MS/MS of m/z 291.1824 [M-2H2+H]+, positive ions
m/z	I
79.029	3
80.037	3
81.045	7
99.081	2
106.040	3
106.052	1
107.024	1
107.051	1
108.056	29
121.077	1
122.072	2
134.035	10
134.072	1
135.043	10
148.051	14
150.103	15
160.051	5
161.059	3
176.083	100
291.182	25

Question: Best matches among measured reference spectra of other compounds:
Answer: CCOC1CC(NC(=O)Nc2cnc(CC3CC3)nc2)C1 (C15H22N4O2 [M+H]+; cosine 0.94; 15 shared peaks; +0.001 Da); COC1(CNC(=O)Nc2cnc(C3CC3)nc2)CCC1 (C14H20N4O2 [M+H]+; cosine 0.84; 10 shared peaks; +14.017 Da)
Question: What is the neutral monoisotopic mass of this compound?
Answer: 294.2056
Question: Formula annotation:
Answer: C15H26N4O2
Question: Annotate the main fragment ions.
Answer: 176.083 C9H10N3O+, 160.051 C8H6N3O+, 150.103 C8H12N3+, 148.051 C7H6N3O+, 108.056 C5H6N3+, 106.040 C5H4N3+, 81.045 C4H5N2+
Question: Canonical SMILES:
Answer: Cc1cc(NC(=O)C(NC2CCOCC2)C(C)C)n(C)n1
Question: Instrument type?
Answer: Bruker timsTOF Pro 2
Question: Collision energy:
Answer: stepped 20/40/60 eV
Question: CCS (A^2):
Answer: 180.8
